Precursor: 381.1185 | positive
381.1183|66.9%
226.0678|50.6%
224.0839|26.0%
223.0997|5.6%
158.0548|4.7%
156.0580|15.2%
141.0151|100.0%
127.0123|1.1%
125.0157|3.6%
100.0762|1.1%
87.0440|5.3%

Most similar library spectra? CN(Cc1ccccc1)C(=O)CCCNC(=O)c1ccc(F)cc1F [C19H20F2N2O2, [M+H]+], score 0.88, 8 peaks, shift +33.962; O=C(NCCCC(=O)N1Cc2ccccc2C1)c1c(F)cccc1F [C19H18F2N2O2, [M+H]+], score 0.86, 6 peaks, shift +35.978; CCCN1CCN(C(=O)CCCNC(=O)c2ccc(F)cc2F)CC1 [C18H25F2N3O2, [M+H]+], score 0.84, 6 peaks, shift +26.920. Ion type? [M+H]+. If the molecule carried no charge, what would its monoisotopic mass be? 380.1103. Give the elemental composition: C19H19ClF2N2O2. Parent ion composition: C19H20ClF2N2O2+. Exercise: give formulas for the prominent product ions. 226.0678 C11H10F2NO2+; 224.0839 C12H15ClNO+; 141.0151 C7H3F2O+. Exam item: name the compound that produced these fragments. N-[(3-chlorophenyl)methyl]-4-[(2,4-difluorophenyl)formamido]-N-methylbutanamide. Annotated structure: CN(Cc1cccc(Cl)c1)C(=O)CCCNC(=O)c1ccc(F)cc1F. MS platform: Bruker timsTOF Pro 2. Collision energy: 20 eV. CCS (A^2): 190.4.
